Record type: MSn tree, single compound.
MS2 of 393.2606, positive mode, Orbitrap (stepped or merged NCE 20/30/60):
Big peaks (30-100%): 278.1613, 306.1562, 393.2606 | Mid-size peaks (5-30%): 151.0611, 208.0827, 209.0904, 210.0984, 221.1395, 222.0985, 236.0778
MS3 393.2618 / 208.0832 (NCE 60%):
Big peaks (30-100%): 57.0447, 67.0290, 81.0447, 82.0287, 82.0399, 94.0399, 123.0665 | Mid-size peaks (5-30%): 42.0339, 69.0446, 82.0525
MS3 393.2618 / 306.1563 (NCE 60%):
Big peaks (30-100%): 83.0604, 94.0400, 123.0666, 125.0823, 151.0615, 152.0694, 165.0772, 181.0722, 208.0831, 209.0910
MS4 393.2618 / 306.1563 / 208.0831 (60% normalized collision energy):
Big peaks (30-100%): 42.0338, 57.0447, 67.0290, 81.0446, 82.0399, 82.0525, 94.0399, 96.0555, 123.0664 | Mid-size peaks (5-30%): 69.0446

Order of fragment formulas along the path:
C19H33N6O3+, minus C11H23NO gives C8H10N5O2+
C19H33N6O3+, minus C5H13N gives C14H20N5O3+, minus C6H10O gives C8H10N5O2+
What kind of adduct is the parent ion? [M+H]+. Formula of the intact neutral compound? C19H32N6O3. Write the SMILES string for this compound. CC(C)CCNC(=O)Cn1c(NCCC(C)C)nc2c1c(=O)n(C)c(=O)n2C.
